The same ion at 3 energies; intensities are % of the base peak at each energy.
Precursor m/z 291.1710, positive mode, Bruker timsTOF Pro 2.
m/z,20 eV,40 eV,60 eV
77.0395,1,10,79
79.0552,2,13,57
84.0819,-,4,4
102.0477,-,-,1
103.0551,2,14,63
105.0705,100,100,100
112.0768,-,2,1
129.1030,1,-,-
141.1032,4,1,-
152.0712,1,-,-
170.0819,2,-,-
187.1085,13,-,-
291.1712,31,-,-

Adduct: [M+H]+
Fragments: 187.1085 C8H15N2O3+; 105.0705 C8H9+; 103.0551 C8H7+; 79.0552 C6H7+; 77.0395 C6H5+
Formula: C16H22N2O3
Smiles: CC1CN(C(=O)COCCc2ccccc2)CC1C(N)=O
Name: (3S,4S)-4-methyl-1-[2-(2-phenylethoxy)acetyl]pyrrolidine-3-carboxamide
